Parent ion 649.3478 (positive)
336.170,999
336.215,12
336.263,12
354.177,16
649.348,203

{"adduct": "[2M+Na]+", "formula": "C18H23N3O2", "rdbe": "9", "instrument": "Bruker timsTOF Pro 2", "collision_energy": "20 eV", "ccs": "281.8"}
